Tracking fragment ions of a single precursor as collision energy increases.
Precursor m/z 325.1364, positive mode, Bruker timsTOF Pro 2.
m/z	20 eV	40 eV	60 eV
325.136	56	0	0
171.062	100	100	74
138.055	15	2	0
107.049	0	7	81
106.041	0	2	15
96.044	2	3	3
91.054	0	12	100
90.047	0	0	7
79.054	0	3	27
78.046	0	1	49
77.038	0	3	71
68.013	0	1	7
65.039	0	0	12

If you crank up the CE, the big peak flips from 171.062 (C9H9F2O+) to 91.054 (C7H7+).
{"adduct": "[M+H]+", "fragments": "171.062 C9H9F2O+; 138.055 C7H8NO2+; 107.049 C7H7O+; 106.041 C7H6O+; 91.054 C7H7+; 79.054 C6H7+; 78.046 C6H6+; 77.038 C6H5+", "formula": "C16H18F2N2O3", "name": "N-{[3-(2,2-difluoroethoxy)phenyl]methyl}-3-ethyl-5-methyl-1,2-oxazole-4-carboxamide", "smiles": "C(=O)(NCc1cccc(OCC(F)F)c1)c1c(CC)noc1C"}
